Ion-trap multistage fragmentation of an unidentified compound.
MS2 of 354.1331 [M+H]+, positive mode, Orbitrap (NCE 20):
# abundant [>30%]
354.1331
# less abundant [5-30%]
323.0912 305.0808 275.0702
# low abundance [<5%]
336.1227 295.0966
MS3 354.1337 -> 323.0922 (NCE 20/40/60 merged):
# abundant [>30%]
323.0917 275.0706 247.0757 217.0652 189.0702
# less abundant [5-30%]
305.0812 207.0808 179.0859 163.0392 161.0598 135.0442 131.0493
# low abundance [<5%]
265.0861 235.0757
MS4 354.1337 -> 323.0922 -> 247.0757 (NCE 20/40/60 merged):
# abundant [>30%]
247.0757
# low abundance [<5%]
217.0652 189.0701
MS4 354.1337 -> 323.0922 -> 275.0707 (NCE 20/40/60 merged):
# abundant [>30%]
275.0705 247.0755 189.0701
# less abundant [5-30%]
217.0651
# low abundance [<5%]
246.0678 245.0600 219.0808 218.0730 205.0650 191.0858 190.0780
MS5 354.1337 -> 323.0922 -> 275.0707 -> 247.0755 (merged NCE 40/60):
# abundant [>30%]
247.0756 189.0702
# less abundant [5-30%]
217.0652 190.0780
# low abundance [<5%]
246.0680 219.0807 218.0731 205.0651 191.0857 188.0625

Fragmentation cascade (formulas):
C20H20NO5+ -(CH5N)-> C19H15O5+ -(C2H4O3)-> C17H11O2+
C20H20NO5+ -(CH5N)-> C19H15O5+ -(CH4O2)-> C18H11O3+ -(CO)-> C17H11O2+
Proposed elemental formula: C20H19NO5
NP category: Alkaloids; Tyrosine alkaloids; Isoquinoline alkaloids
Name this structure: Chelidonine
Please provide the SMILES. CN1Cc2c(ccc3c2OCO3)C2C(O)Cc3cc4c(cc3C21)OCO4
